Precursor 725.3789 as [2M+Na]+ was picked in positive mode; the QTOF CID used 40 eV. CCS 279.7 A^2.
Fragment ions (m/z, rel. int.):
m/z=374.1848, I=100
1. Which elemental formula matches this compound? C21H25N3O2
